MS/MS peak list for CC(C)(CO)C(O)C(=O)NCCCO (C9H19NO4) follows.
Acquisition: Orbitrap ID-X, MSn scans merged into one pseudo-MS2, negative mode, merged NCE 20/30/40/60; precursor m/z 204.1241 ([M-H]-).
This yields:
41.998 23
43.019 5
44.014 34
55.019 11
71.050 37
72.045 13
74.061 20
99.045 9
102.056 43
204.124 100
